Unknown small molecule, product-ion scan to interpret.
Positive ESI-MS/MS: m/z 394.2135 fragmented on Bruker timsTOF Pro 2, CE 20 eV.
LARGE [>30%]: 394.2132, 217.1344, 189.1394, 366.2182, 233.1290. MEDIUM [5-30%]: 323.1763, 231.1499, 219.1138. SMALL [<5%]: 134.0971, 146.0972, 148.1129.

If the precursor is [M+H]+, then M = 394.2135 - 1.0073 = 393.2062 Da.
61 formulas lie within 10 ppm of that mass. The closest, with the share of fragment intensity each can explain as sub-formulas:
C16H27N9OS +0.8 ppm, 100%
C23H27N3O3 +2.5 ppm, 100%
C18H28ClN7O +4.7 ppm, 100%
C17H28N7O2P +5.1 ppm, 100%
Candidate C23H27N3O3 preferred (+2.5 ppm, RDBE 12); candidates such as C16H27N9OS achieve the same coverage only with more heteroatom kinds.
Assign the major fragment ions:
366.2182 C22H28N3O2+, loss of carbon monoxide (CO)
323.1763 C20H23N2O2+, loss of C3H5NO
233.1290 C13H17N2O2+, loss of C10H11NO
231.1499 C14H19N2O+, loss of C9H9NO2
219.1138 C12H15N2O2+, loss of C11H13NO
217.1344 C13H17N2O+, loss of C10H11NO2
189.1394 C12H17N2+, loss of C11H11NO3
Give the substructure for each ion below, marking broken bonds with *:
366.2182 *NCCCN(CCC(=O)N1CCOc2ccccc21)C(*)Cc1ccccc1
323.1763 *CN(CCC(=O)N1CCOc2ccccc21)C(*)Cc1ccccc1
233.1290 *CCN(*)CCC(=O)N1CCOc2ccccc21
231.1499 *CCN1CCCNC(=O)C1Cc1ccccc1
It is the C23H27N3O3 compound drawn as O=C1NCCCN(CCC(=O)N2CCOc3ccccc32)C1Cc1ccccc1.
